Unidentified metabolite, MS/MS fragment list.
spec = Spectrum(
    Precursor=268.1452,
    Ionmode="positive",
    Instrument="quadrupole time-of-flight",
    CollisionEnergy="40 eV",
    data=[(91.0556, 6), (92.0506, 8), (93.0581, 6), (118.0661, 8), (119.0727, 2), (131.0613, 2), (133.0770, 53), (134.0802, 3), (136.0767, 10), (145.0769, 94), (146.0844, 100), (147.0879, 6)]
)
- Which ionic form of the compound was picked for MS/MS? [M+H]+
- Write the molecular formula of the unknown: C16H17N3O
- Report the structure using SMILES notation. c1c(CO)cccc1NCc1cnc2cc(C)ccn12
- Proper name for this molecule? {3-[({7-methylimidazo[1,2-a]pyridin-3-yl}methyl)amino]phenyl}methanol
